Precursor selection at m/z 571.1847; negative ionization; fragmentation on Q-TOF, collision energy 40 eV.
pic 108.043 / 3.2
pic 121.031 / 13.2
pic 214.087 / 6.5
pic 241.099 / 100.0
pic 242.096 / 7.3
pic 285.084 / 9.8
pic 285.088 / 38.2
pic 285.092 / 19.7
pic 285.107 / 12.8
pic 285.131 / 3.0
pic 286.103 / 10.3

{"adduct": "[2M-H]-", "formula": "C15H14N2O4", "fragments": "285.088 C15H13N2O4-; 241.099 C14H13N2O2-", "smiles": "O=C(O)C1(C(=O)NCc2coc(-c3ccccc3)n2)CC1"}
